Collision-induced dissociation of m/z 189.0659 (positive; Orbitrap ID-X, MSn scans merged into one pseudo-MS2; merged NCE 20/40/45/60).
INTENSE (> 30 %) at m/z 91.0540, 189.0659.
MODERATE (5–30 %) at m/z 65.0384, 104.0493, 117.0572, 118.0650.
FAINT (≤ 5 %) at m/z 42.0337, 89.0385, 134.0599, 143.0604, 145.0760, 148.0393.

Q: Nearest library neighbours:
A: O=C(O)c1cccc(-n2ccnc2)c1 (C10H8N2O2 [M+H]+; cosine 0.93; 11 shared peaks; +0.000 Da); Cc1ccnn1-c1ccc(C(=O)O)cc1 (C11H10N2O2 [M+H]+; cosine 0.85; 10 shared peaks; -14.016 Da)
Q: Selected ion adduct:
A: [M+H]+
Q: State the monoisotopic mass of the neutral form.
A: 188.0586
Q: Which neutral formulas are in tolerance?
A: C10H8N2O2 (+0.2 ppm), C7H12ClF3 (+3.5 ppm), C5H11F3N2S (-4.7 ppm), C5H9ClN6 (+4.8 ppm)
Q: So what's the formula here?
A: C10H8N2O2
Q: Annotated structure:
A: O=C(O)c1ccc(-n2ccnc2)cc1
Q: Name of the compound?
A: 4-(1H-Imidazol-1-yl)benzoic acid
